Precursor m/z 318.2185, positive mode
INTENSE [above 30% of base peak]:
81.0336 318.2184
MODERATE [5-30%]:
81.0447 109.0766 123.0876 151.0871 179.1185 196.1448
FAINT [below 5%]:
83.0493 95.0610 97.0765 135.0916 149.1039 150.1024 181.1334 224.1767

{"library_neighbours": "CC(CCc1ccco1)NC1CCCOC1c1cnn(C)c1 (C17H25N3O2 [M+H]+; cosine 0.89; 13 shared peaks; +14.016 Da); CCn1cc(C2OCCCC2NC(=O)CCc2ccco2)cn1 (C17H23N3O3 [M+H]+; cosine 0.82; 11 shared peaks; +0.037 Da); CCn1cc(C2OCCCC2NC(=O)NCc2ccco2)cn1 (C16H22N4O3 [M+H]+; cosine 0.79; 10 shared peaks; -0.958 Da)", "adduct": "[M+H]+", "neutral_mass": "317.2103", "formula": "C18H27N3O2", "fragments": "196.1448 C10H18N3O+, 181.1334 C10H17N2O+, 179.1185 C10H15N2O+, 151.0871 C8H11N2O+, 109.0766 C6H9N2+, 97.0765 C5H9N2+, 81.0447 C4H5N2+, 81.0336 C5H5O+", "groups": "secondary amine; furan; pyrazole", "smiles": "CCn1cc(C2OCCCC2NC(C)CCc2ccco2)cn1", "instrument": "Bruker timsTOF Pro 2", "collision_energy": "20/40/60 eV combined", "ccs": "174.6"}
